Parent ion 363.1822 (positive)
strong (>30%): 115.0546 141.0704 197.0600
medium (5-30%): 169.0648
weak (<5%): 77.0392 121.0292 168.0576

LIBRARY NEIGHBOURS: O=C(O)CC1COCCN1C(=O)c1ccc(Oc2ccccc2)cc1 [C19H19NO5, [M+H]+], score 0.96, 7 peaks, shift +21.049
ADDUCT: [M+H]+
NEUTRAL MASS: 362.1743
FORMULA: C21H22N4O2
FRAGMENTS: 197.0600 C13H9O2+, 169.0648 C12H9O+, 141.0704 C11H9+, 77.0392 C6H5+
DIAGNOSTIC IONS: 77.0392 = phenyl
GROUPS: amide, benzene ring, piperidine
SMILES: O=C(c1ccc(Oc2ccccc2)cc1)N1CCCC(Cn2ccnn2)C1
INSTRUMENT: Bruker timsTOF Pro 2
COLLISION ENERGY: 60 eV
CCS: 193.1
